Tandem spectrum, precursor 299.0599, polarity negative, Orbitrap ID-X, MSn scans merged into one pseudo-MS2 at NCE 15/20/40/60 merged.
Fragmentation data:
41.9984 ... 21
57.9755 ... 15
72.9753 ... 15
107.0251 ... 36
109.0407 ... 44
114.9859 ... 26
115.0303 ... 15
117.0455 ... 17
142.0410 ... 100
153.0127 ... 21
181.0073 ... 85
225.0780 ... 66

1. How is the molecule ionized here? [M-H]-
2. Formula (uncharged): C14H12N4O2S
3. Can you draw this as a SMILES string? c1ccc(C#N)c(NC(=O)CSc2nc(=O)cc(C)[nH]2)c1
